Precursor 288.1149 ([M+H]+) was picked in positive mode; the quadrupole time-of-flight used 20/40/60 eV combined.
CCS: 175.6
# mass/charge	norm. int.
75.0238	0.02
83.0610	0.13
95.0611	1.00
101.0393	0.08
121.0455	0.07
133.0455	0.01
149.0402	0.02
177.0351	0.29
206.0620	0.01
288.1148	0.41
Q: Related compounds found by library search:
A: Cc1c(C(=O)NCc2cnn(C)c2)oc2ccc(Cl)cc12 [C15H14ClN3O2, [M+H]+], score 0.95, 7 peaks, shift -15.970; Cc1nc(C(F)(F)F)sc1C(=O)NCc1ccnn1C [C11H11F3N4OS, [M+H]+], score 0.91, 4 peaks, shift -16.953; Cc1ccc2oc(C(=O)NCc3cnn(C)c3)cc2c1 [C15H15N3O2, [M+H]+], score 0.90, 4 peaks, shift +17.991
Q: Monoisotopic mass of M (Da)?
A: 287.1070
Q: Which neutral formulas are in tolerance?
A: C7H16ClF2N7O (+1.2 ppm), C9H22ClN3O3S (+2.0 ppm), C15H14FN3O2 (+2.2 ppm), C10H15ClFN7 (+5.1 ppm); 30 CHNOPSFCl formulas within 10 ppm
Q: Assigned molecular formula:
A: C15H14FN3O2
Q: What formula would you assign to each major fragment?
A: 177.0351 C10H6FO2+; 121.0455 C8H6F+; 83.0610 C4H7N2+
Q: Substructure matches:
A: amide; benzene ring; furan; pyrazole; aryl fluoride
Q: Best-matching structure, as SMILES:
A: Cc1c(C(=O)NCc2cnn(C)c2)oc2c(F)cccc12
